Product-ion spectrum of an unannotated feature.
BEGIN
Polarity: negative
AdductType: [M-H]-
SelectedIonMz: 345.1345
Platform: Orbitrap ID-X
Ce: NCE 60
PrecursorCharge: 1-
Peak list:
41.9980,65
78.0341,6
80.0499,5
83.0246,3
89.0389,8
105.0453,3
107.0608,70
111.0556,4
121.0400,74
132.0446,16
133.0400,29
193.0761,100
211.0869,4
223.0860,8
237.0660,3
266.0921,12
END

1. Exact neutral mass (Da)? 346.1430
2. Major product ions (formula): 266.0921 C15H12N3O2-; 223.0860 C14H11N2O-; 193.0761 C13H9N2-; 133.0400 C7H5N2O-; 132.0446 C8H6NO-; 121.0400 C6H5N2O-; 107.0608 C6H7N2-; 41.9980 CNO-
3. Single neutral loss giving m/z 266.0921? C5H5N
4. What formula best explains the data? C20H18N4O2
5. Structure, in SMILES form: C(=O)(Nc1cc(C)ccn1)c1cccc(NC(=O)c2cccnc2)c1C
